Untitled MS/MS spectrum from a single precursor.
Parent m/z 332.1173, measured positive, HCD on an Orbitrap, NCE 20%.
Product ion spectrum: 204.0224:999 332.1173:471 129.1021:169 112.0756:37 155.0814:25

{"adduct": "[M+H]+", "formula": "C15H17N5O2S", "name": "1-[4-AMINO-3-(PYRIDIN-2-YL)-1,2-THIAZOLE-5-CARBONYL]PIPERIDINE-4-CARBOXAMIDE", "smiles": "NC(=O)C1CCN(C(=O)c2snc(-c3ccccn3)c2N)CC1"}
